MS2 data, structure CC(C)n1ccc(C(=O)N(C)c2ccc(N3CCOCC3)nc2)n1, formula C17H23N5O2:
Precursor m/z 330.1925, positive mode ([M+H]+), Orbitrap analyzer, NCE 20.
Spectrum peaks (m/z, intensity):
s (> 30 %) | 155.0816,330.1929 [C17H24N5O2+]
m (5–30 %) | 137.0712 [C7H9N2O+],192.1135 [C10H14N3O+]
